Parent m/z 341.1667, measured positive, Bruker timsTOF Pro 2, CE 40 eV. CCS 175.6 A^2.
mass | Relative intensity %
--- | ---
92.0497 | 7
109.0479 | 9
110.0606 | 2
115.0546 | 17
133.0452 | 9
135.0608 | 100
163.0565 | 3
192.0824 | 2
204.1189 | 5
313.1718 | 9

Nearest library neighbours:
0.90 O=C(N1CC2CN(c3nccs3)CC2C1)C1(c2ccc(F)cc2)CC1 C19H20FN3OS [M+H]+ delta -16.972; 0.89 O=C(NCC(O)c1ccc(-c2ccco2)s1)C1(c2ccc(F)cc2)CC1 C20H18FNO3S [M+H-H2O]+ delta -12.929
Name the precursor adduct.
[M+H]+
Formula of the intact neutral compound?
C20H21FN2O2
Which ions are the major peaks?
313.1718 C19H22FN2O+, 135.0608 C9H8F+, 133.0452 C9H6F+, 115.0546 C9H7+, 92.0497 C6H6N+
Give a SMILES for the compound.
O=C(N1CCC(OCc2ccncc2)C1)C1(c2cccc(F)c2)CC1
